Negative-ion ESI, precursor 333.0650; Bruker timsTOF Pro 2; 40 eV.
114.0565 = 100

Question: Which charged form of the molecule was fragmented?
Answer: [M-H]-
Question: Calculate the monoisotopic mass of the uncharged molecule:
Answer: 334.0720
Question: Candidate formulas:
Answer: C16H15ClN2O4 (+0.7 ppm), C20H9F3N2 (+1.5 ppm), C13H22Cl2F2OS (-4.1 ppm), C10H17ClF2N2O6 (-6.1 ppm), C8H16ClFN4O7 (+9.3 ppm); 97 CHNOPSFCl formulas within 10 ppm
Question: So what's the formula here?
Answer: C16H15ClN2O4
Question: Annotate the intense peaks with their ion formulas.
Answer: 114.0565 C5H8NO2-
Question: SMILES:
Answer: OC(=O)C1CCCN1C(=O)Cc1coc(-c2ccc(Cl)cc2)n1
